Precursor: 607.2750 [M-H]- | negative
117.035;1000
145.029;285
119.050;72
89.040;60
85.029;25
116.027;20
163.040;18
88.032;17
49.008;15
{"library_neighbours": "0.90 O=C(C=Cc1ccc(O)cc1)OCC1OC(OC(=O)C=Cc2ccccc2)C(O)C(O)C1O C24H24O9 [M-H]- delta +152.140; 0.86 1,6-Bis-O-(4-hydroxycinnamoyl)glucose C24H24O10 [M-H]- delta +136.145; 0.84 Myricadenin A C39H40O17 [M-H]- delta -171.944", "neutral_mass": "608.2833", "formula": "C31H44O12", "precursor_ion": "C31H43O12-", "class": "Prenol lipids / Terpene glycosides", "smiles": "CC(C)=CCCC(C)=CCOC1OC(CO)C(OC(=O)C=Cc2ccc(O)cc2)C(OC2OC(C)C(O)C(O)C2O)C1O", "name": "ligurobustoside C", "instrument": "Orbitrap ID-X, MSn scans merged into one pseudo-MS2", "collision_energy": "stepped or merged NCE 20/30/40/60"}
